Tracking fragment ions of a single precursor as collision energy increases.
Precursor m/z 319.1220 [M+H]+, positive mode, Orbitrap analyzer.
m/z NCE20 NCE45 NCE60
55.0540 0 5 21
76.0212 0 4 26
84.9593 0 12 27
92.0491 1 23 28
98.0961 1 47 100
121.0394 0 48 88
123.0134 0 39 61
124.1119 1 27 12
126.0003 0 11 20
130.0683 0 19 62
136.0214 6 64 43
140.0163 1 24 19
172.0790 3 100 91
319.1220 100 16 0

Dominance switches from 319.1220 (C15H19N4O2S+) to 98.0961 (C6H12N+) across the collision energy range.
{"fragments": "172.0790 C8H14NOS+; 130.0683 C6H12NS+; 124.1119 C8H14N+; 123.0134 C6H5NS+; 98.0961 C6H12N+; 92.0491 C6H6N+; 76.0212 C2H6NS+; 55.0540 C4H7+", "formula": "C15H18N4O2S", "smiles": "O=C(CSc1nnc(-c2ccncc2)o1)N1CCCCCC1"}
